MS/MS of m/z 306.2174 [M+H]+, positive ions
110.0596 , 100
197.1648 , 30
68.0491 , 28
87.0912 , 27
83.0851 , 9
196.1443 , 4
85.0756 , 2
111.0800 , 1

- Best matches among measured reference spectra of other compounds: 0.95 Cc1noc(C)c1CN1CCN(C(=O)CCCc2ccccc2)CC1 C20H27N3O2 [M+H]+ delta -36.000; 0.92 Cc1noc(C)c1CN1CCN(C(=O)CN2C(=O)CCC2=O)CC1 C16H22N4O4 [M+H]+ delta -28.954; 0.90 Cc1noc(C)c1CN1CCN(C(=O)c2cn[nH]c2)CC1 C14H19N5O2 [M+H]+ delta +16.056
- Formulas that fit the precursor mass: C17H27N3O2 (-0.7 ppm), C12H28ClN7 (+2.1 ppm), C10H24FN9O (+4.4 ppm); 5 CHNOPSFCl formulas within 5 ppm
- Neutral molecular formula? C17H27N3O2
- Structure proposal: C1CN(Cc2c(C)noc2C)CCN1C(=O)C1CCCCC1
- MS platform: Orbitrap ID-X
- CE: NCE 30%
